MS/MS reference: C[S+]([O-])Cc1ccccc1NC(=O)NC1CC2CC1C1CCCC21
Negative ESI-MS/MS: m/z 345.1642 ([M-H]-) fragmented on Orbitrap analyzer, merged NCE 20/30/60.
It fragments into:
strong (>30%): 168.0483
medium (5-30%): 48.9749 60.9750 92.0506 105.0580 106.0659 107.0373 116.0503 120.0452 122.0607 282.1733 345.1640
weak (<5%): 63.9621 76.9700 150.0378 287.0644
